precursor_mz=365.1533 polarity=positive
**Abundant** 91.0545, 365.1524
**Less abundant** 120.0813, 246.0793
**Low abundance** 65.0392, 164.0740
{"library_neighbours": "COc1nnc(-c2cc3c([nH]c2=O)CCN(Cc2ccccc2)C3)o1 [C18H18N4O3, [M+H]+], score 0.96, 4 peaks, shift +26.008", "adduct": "[M+H]+", "neutral_mass": "364.1457", "formula": "C18H24N2O4S", "precursor_ion": "C18H25N2O4S+", "fragments": "246.0793 C10H16NO4S+; 120.0813 C8H10N+; 91.0545 C7H7+", "name": "4-(1-benzyl-5-oxopyrrolidine-3-carbonyl)-5-methyl-1lambda6,4-thiazepane-1,1-dione", "smiles": "C1CS(=O)(=O)CCN(C(=O)C2CC(=O)N(Cc3ccccc3)C2)C1C", "instrument": "Bruker timsTOF Pro 2", "collision_energy": "stepped 20/40/60 eV", "ccs": "182.9"}
